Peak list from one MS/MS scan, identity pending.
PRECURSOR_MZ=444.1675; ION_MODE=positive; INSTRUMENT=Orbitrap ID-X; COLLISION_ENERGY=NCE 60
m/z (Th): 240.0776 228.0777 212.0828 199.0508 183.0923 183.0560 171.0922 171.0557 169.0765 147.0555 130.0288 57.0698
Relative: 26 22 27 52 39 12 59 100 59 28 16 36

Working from [M+H]+: M = 444.1675 - 1.0073 = 443.1602 Da.
Candidate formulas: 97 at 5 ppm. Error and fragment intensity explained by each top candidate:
C19H24F3N5O2S -0.1 ppm, 100%
C21H22FN5O5 -0.6 ppm, 100%
C16H23ClFN9O3 +1.3 ppm, 100%
C22H26N3O5P -1.8 ppm, 100%
C24H21N5O4 +2.0 ppm, 100%
Tie-break: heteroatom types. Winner C24H21N5O4 (+2.0 ppm, RDBE 17); runner-up C21H22FN5O5 needs more element kinds.
Consistent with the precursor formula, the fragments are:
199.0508 C11H7N2O2+, loss of C13H15N3O2
183.0923 C12H11N2+, loss of C12H11N3O4
171.0922 C11H11N2+, loss of C13H11N3O4
171.0557 C10H7N2O+, loss of C14H15N3O3
169.0765 C11H9N2+, loss of C13H13N3O4
147.0555 C8H7N2O+, loss of C16H15N3O3
57.0698 C4H9+, loss of C20H13N5O4; butyl cation
Putative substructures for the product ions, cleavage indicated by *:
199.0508 *OC1(*)c2ccccc2N2C(=O)C(C)NC21
147.0555 *c1nc2ccccc2c(=O)n1*
Based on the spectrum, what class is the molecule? Diazanaphthalenes / Benzodiazines
Pretty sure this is Cottoquinazoline F, C24H21N5O4, SMILES CC1NC2N(C1=O)c1ccccc1C21CC2C(=O)N(C)C(O1)c1nc3ccccc3c(=O)n12.
Stereochemistry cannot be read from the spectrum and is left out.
